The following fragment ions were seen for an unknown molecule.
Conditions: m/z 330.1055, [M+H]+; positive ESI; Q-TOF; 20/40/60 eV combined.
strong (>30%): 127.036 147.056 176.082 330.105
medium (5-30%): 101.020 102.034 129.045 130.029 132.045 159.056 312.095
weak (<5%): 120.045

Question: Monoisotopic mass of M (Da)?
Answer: 329.0976
Question: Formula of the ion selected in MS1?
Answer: C17H14F2N3O2+
Question: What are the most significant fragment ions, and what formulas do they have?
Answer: 312.095 C17H12F2N3O+; 176.082 C9H10N3O+; 159.056 C9H7N2O+; 147.056 C8H7N2O+; 132.045 C8H6NO+; 130.029 C8H4NO+; 129.045 C8H5N2+; 127.036 C7H5F2+
Question: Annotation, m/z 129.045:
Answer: C8H5N2+
Question: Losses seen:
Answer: H2O (water) to 312.095
Question: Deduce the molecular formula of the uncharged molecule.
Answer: C17H13F2N3O2
Question: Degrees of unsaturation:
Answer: 12
Question: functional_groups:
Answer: amide; benzene ring; pyrimidine; aryl fluoride
Question: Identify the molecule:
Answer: 2-(3,4-difluorophenyl)-N-[(4-oxo-3,4-dihydroquinazolin-2-yl)methyl]acetamide
Question: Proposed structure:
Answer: O=C(Cc1ccc(F)c(F)c1)NCc1nc2ccccc2c(=O)[nH]1
